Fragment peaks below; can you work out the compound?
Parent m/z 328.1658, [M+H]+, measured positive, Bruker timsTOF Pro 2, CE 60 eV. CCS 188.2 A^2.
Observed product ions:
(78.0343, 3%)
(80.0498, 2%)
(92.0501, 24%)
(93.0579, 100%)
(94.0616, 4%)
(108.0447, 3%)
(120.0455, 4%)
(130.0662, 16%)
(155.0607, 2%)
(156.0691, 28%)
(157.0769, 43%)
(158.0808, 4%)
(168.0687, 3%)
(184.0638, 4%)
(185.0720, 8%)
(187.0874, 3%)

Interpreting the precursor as [M+H]+ gives M = 328.1658 - 1.0073, i.e. 327.1585 Da.
Considering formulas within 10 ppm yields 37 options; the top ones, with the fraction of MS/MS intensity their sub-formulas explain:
C18H21N3O3 +0.7 ppm, 100%
C12H22N7O2P +3.9 ppm, 96%
C11H18FN9O2 +5.4 ppm, 96%
C16H18FN7 -6.9 ppm, 96%
C14H17N9O +8.9 ppm, 99%
Highest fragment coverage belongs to C18H21N3O3, which deviates by +0.7 ppm and has RDBE 10.
Top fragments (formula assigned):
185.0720 C11H9N2O+, loss of C7H13NO2
184.0638 C11H8N2O+, loss of C7H14NO2
157.0769 C10H9N2+, loss of C8H13NO3
156.0691 C10H8N2+, loss of C8H14NO3
120.0455 C7H6NO+, loss of C11H16N2O2
93.0579 C6H7N+, loss of C12H15N2O3
92.0501 C6H6N+, loss of C12H16N2O3
Possible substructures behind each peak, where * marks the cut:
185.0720 *c1ncccc1OCc1ccncc1
184.0638 *c1ncccc1OCc1ccncc1
93.0579 *Cc1ccncc1
92.0501 *Cc1ccncc1
Thus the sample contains N-(4-hydroxycyclohexyl)-3-[(pyridin-4-yl)methoxy]pyridine-2-carboxamide (C18H21N3O3), drawn as n1cccc(OCc2ccncc2)c1C(=O)NC1CCC(O)CC1.
